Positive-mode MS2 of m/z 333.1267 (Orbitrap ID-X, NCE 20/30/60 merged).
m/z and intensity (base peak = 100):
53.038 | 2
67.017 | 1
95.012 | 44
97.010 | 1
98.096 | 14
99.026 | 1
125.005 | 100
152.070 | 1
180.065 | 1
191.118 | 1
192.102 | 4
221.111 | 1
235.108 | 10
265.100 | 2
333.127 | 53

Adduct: [M+H]+
Neutral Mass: 332.1195
Precursor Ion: C17H21N2O3S+
Fragments: 235.108 C12H15N2O3+; 192.102 C11H14NO2+; 125.005 C6H5OS+; 98.096 C6H12N+; 95.012 C5H3O2+
Formula: C17H20N2O3S
Rdbe: 9
Smiles: Cc1csc(C(=O)NCC2CCN(C(=O)c3ccoc3)CC2)c1
